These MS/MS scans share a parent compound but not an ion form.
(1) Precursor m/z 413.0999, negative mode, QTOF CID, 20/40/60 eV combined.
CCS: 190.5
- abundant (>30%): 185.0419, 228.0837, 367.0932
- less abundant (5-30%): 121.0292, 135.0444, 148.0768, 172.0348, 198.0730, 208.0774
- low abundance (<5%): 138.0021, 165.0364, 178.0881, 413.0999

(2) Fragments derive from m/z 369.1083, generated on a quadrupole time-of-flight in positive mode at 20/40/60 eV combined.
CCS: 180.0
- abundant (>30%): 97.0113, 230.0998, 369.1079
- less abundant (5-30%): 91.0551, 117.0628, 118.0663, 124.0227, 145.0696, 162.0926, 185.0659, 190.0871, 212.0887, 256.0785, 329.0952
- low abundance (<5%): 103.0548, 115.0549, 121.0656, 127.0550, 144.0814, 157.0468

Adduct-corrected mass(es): 368.1017 from 413.0999 as [M+HCOO]-, 368.1010 from 369.1083 as [M+H]+.
Which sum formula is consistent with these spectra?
C17H18F2N2O3S
Major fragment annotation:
from the [M+H]+ precursor, 329.0952 C17H17N2O3S+; 256.0785 C12H12F2NO3+; 212.0887 C11H12F2NO+; 157.0468 C8H7F2O+; 127.0550 C7H8FO+
SMILES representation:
O=C(NCc1ccsc1)N1CCOC(c2cccc(OC(F)F)c2)C1
